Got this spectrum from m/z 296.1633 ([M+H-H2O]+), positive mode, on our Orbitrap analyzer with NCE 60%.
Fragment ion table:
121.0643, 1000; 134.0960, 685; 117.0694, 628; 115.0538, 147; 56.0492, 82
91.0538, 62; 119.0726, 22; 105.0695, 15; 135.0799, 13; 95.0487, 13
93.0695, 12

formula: C19H23NO3
smiles: COc1ccc(CCC(=O)NCC(C)(O)c2ccccc2)cc1
